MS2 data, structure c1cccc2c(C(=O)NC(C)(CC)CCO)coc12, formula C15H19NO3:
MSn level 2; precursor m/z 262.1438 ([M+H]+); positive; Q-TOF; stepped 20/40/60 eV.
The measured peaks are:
m_z:162.0557, intensity:100, ion:C9H8NO2+ / m_z:145.0294, intensity:48, ion:C9H5O2+ / m_z:119.0499, intensity:17, ion:C8H7O+ / m_z:117.0344, intensity:2, ion:C8H5O+ / m_z:91.0546, intensity:26, ion:C7H7+ / m_z:89.0387, intensity:12, ion:C7H5+ / m_z:83.0859, intensity:9, ion:C6H11+
